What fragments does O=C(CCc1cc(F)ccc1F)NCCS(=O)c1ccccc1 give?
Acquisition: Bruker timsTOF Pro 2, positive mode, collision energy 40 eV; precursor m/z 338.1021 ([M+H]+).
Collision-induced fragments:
major (>30%): m/z 141.052	212.089
moderate (5-30%): m/z 121.046	127.036
minor (<5%): m/z 85.054	168.063
Collision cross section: 170.5
